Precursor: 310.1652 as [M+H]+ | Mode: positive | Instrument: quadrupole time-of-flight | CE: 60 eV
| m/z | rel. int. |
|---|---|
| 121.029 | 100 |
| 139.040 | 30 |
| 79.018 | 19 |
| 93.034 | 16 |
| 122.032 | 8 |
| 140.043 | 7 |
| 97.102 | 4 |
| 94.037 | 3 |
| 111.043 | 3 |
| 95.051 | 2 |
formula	C16H23NO5
smiles	Cc1oc(CNC(=O)COC2CCCC(C)C2)cc1C(=O)O
